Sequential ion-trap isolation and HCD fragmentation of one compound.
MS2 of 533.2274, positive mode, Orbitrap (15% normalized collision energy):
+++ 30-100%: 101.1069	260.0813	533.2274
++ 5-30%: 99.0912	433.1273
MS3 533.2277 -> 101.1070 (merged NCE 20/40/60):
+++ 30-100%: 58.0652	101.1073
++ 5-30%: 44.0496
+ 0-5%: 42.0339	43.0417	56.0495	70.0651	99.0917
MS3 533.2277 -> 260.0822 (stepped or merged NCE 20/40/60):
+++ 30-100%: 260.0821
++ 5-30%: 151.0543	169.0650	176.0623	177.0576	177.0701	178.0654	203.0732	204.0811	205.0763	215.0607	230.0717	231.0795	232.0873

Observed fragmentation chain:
C29H28F3N6O+ -(C24H15F3N4O)-> C5H13N2+
C29H28F3N6O+ -(C13H18F3N3)-> C16H10N3O+
Question: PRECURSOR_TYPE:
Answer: [M+H]+
Question: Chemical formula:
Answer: C29H27F3N6O
Question: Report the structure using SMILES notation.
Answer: Cc1ccc(C(=O)Nc2ccc(CN3CCN(C)CC3)c(C(F)(F)F)c2)cc1C#Cc1cnc2[nH]ncc2c1
